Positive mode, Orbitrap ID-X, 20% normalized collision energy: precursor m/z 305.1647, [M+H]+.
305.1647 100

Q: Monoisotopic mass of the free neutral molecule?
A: 304.1576
Q: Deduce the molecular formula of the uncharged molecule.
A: C20H20N2O
